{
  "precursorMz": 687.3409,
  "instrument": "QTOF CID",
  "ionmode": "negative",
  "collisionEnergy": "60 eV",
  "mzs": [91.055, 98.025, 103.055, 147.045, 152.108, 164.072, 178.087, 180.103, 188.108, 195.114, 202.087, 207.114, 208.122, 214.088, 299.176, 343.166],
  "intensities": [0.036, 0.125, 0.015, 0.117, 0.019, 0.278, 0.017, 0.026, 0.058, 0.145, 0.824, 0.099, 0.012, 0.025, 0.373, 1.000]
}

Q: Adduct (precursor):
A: [2M-H]-
Q: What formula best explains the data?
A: C19H24N2O4
Q: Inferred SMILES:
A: O=C(NC(Cc1ccccc1)C(=O)O)C1CC(=O)N(C2CCCC2)C1
